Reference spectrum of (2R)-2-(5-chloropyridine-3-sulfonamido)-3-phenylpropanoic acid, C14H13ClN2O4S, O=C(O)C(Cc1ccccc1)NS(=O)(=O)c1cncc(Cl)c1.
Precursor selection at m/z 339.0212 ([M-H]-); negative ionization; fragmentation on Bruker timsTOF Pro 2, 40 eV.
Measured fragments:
+++, >30% at m/z 111.996, 175.958, 190.969.
++, 5-30% at m/z 127.007.
